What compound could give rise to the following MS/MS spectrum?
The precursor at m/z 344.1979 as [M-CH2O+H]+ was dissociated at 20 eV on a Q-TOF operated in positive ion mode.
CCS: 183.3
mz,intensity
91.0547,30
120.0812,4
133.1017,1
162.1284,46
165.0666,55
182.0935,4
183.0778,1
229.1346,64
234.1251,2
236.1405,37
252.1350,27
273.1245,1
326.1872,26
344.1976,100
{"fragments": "236.1405 C12H18N3O2+; 229.1346 C14H17N2O+; 165.0666 C8H9N2O2+", "formula": "C20H27N3O4", "rdbe": "9", "groups": "amide; benzene ring; pyrrolidine", "smiles": "CN(C)C(=O)C1CCC(CNC(=O)C2CCCN2C(=O)c2ccccc2)O1"}
